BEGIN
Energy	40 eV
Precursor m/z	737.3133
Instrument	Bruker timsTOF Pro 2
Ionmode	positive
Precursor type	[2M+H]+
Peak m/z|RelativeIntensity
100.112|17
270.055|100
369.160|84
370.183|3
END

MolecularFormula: C16H24N4O4S. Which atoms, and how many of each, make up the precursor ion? C32H49N8O8S2+. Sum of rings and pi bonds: 7. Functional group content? amide, sulfonamide, pyrimidine. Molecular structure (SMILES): C=C(C)CN(CC)C(=O)Cn1cnc2c(c1=O)CCN(S(C)(=O)=O)C2.
